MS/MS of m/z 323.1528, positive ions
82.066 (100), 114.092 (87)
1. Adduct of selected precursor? [M+H]+
2. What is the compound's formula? C17H23ClN2O2
3. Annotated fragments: 114.092 C6H12NO+; 82.066 C5H8N+
4. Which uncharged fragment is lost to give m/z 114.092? C11H12ClNO
5. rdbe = 7
6. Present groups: amide; methoxy; tertiary amine; benzene ring; pyrrolidine; aryl chloride
7. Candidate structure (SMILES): COC1CC(C(=O)NCC2(c3cccc(Cl)c3)CC2)N(C)C1
8. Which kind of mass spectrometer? Bruker timsTOF Pro 2
9. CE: 40 eV
10. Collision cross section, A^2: 175.0
